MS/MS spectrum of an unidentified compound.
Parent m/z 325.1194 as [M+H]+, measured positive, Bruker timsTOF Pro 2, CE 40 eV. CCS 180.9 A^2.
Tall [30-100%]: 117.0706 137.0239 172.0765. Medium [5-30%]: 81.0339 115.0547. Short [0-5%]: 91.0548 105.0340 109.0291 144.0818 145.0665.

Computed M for [M+H]+: 325.1194 - 1.0073 = 324.1121
For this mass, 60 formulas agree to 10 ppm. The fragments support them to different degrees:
C15H17FN2O5 -0.1 ppm, 100%
C11H16N8O2S +1.3 ppm, 100%
C18H16N2O4 +3.4 ppm, 100%
Fragment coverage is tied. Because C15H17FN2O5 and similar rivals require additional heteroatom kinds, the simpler C18H16N2O4 is chosen (+3.4 ppm; RDBE 12).
Consistent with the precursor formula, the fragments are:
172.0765 C11H10NO+, loss of C7H7NO3
137.0239 C7H5O3+, loss of C11H12N2O
81.0339 C5H5O+, loss of C13H12N2O3
Bond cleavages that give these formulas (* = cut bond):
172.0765 *C(C)c1ncc(-c2ccccc2)o1
137.0239 *C(=O)c1ccc(O)cc1O
Annotation: CC(NC(=O)c1ccc(O)cc1O)c1ncc(-c2ccccc2)o1, C18H16N2O4
